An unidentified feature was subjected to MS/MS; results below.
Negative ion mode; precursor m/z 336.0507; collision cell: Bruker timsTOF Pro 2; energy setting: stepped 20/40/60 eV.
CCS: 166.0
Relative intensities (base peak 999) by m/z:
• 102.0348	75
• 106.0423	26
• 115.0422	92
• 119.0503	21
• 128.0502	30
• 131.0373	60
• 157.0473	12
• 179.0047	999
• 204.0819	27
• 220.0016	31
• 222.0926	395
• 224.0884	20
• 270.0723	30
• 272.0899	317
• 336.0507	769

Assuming [M-H]-, what neutral mass results? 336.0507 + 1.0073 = 337.0580 Da.
formula_candidates=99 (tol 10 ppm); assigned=C16H13F2NO3S; error=-1.3 ppm; rdbe=10
Annotated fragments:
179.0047 C8H5NO2S-, loss of C8H7F2O
102.0348 C7H4N-, loss of C9H8F2O3S
Structural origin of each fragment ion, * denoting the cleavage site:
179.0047 *S(=O)(=O)Cc1cccc(C#N)c1
102.0348 *c1cccc(C#N)c1
Solution: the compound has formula C16H13F2NO3S and SMILES N#Cc1cccc(CS(=O)(=O)Cc2cccc(OC(F)F)c2)c1.
